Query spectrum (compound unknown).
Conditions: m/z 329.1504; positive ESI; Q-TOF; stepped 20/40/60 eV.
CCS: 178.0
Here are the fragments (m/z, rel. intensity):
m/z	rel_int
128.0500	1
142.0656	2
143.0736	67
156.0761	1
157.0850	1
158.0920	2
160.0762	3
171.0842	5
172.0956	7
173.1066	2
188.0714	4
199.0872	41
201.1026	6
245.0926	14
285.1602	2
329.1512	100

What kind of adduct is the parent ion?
[M+H]+
Which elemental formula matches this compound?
C18H20N2O4
Present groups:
carboxylic acid, amide, benzene ring, pyridine
Output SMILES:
Cc1cc(C(=O)N(CC(=O)O)C2CCOCC2)c2ccccc2n1
Identity:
2-[1-(2-methylquinolin-4-yl)-N-(oxan-4-yl)formamido]acetic acid
